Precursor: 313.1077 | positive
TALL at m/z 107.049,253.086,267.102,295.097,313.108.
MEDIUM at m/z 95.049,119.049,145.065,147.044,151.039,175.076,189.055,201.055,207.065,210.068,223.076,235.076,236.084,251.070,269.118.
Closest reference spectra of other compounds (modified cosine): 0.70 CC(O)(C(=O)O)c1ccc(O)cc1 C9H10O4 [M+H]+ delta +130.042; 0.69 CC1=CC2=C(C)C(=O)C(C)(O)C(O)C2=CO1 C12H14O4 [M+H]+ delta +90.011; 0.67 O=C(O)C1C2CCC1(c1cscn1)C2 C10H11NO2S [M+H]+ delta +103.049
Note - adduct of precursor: [M+H]+
Which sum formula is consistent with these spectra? C18H16O5
Peak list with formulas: 295.097 C18H15O4+; 269.118 C17H17O3+; 267.102 C17H15O3+; 253.086 C16H13O3+; 223.076 C15H11O2+; 207.065 C11H11O4+; 147.044 C9H7O2+; 107.049 C7H7O+
So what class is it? Benzenoids > Phenols > Methoxyphenols
Which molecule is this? Puerol B
Molecular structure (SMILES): C1(Cc2ccc(O)cc2)OC(=O)C=C1c1ccc(OC)cc1O
Instrument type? Orbitrap ID-X
Collision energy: merged NCE 20/30/60
